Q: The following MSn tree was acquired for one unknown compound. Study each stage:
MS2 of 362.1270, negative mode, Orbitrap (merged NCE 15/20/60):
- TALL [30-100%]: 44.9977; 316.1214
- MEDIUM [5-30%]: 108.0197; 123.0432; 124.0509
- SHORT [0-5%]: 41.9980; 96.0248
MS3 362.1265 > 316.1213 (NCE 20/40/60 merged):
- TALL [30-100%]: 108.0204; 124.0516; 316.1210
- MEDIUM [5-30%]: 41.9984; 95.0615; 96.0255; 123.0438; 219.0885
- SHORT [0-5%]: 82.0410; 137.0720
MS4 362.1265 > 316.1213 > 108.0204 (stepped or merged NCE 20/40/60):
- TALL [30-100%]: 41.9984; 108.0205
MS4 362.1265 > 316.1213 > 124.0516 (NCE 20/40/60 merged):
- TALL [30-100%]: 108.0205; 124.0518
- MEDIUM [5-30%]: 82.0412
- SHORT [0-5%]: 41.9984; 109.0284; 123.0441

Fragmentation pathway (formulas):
C16H17FN5O4- -(CH2O2)-> C15H15FN5O2- -(C11H13FN2O)-> C4H2N3O-
C16H17FN5O4- -(CH2O2)-> C15H15FN5O2- -(C10H9FN2O)-> C5H6N3O-
Question: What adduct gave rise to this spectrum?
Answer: [M+HCOO]-
Question: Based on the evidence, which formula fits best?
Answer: C15H16FN5O2
Question: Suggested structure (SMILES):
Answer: n1cc(NC(C)=O)cn1C1CCN(C(=O)c2ccncc2F)C1
Question: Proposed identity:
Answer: N-{1-[1-(3-fluoropyridine-4-carbonyl)pyrrolidin-3-yl]-1H-pyrazol-4-yl}acetamide
